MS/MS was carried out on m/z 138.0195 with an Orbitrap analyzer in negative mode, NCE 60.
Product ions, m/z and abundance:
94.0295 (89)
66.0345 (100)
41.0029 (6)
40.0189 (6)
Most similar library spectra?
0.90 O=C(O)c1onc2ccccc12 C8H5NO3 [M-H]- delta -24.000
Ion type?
[M-H]-
Give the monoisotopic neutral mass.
139.0269
Formula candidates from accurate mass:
C4H7F2NS (+0.4 ppm), C6H5NO3 (-1.2 ppm)
Suggest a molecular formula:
C6H5NO3
Assign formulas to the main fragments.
94.0295 C5H4NO-; 66.0345 C4H4N-
Metabolite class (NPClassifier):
Amino acids and Peptides / Small peptides / Aminoacids
Canonical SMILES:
O=C(O)c1ncccc1O
Proposed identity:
3-HYDROXYPICOLINIC ACID
